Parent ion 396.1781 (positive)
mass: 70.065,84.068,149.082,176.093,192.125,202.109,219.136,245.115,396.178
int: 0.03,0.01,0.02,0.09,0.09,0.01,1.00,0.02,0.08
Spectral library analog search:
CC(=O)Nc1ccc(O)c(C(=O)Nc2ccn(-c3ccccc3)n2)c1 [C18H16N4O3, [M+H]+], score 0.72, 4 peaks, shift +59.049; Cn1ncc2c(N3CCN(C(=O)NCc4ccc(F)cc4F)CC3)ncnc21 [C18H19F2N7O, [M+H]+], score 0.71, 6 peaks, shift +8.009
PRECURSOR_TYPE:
[M+H]+
Neutral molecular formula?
C19H21N7O3
Note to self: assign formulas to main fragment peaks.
219.136 C10H15N6+, 192.125 C9H14N5+, 176.093 C8H10N5+
Any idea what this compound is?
N-(2,3-DIHYDRO-1,4-BENZODIOXIN-6-YL)-4-{3-METHYL-[1,2,4]TRIAZOLO[4,3-B]PYRIDAZIN-7-YL}PIPERAZINE-1-CARBOXAMIDE
Write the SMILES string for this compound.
Cc1nnc2cc(N3CCN(C(=O)Nc4ccc5c(c4)OCCO5)CC3)cnn12
MS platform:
Orbitrap ID-X
Which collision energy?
NCE 45
